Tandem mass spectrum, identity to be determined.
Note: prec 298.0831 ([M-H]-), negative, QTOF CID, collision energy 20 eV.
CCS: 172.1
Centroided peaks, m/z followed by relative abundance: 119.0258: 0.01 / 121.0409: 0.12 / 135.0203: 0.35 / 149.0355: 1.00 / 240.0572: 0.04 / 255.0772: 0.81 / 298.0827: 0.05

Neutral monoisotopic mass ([M-H]-): 298.0831 + 1.0073 = 299.0904 Da
41 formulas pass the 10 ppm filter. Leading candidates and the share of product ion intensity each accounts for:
C15H13N3O4 -0.8 ppm, 98%
C10H14ClN7O2 +2.1 ppm, 98%
C9H14N7O3P +2.7 ppm, 98%
Coverage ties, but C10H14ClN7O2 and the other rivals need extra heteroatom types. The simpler C15H13N3O4 is right (-0.8 ppm; RDBE 11).
Interpreting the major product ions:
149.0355 C7H5N2O2-, loss of C8H7NO2
135.0203 C6H3N2O2-, loss of C9H9NO2
121.0409 C6H5N2O-, loss of C9H7NO3
Annotation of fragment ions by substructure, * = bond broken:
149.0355 *Cn1c(=O)oc2cccnc21
135.0203 *n1c(=O)oc2cccnc21
What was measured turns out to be c1c(NC(=O)Cn2c(=O)oc3cccnc32)cccc1OC, i.e. C15H13N3O4.
